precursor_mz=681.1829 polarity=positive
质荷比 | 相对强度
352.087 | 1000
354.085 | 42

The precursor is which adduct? [2M+Na]+. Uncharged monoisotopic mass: 329.0965. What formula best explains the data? C14H20ClN3O2S. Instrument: Bruker timsTOF Pro 2. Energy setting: stepped 20/40/60 eV. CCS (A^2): 246.1.
